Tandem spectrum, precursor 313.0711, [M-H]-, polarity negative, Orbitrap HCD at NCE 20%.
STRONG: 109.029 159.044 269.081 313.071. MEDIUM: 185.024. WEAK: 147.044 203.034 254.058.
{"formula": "C17H14O6", "name": "salvianolic acid F", "smiles": "O=C(O)C=Cc1ccc(O)c(O)c1C=Cc1ccc(O)c(O)c1"}
